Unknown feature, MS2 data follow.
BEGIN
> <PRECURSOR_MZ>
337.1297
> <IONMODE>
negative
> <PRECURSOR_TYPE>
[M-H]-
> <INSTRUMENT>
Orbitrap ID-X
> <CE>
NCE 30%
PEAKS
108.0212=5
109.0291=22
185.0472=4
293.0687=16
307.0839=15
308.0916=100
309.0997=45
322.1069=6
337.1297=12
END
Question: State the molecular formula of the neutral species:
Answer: C18H18N4O3
Question: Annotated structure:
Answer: COc1cc(C(=O)Nc2cccc(-c3ncn[nH]3)c2)ccc1OCC
